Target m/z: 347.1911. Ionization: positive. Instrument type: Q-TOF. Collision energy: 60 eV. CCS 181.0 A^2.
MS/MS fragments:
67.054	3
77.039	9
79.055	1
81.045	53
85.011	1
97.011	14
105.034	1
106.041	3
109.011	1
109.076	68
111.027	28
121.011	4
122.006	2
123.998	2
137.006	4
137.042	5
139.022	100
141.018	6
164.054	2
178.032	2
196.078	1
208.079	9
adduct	[M+H]+
formula	C18H26N4OS
smiles	c1cnc(CN2CCCN(C(=O)c3sccc3CC)CC2)n1CC
